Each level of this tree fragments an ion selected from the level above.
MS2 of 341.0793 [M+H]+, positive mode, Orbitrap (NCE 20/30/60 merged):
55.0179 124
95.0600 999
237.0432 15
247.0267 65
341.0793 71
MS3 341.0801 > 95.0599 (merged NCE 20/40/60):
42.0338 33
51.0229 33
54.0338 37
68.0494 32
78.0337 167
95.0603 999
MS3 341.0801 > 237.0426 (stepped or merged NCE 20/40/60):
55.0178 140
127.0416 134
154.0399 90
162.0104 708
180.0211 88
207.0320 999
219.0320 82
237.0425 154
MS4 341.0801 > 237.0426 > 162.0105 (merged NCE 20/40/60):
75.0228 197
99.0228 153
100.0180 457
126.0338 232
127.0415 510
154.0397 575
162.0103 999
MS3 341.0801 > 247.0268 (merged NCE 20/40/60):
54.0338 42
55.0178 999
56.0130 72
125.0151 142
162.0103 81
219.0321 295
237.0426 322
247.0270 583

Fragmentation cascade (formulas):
C17H14ClN4O2+ -(C12H7ClN2O2)-> C5H7N2+
C17H14ClN4O2+ -(C5H6N2)-> C12H8ClN2O2+
1. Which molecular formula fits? C17H13ClN4O2
2. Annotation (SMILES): O=C(Cn1cnc(-c2ccc(Cl)cc2)cc1=O)Nc1ccncc1
